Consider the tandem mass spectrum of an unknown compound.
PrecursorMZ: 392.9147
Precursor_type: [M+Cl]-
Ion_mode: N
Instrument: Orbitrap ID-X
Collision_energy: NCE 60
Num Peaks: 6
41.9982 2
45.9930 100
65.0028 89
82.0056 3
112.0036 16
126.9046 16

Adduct [M+Cl]- -> M = 392.9147 - 34.9694 = 357.9453 Da
The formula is C11H7IN2O4 (+0.7 ppm, RDBE 9).
Working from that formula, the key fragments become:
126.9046 I-, loss of C11H7ClN2O4; iodide
112.0036 C4H2NO3-, loss of C7H5ClINO
65.0028 C4HO-, loss of C7H6ClIN2O3
45.9930 NO2-, loss of C11H7ClINO2
Proposed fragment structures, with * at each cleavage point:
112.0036 *c1ccc([N+](=O)[O-])o1
65.0028 *c1ccc(*)o1
The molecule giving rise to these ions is O=C(Nc1ccc(I)cc1)c1ccc([N+](=O)[O-])o1 (C11H7IN2O4).
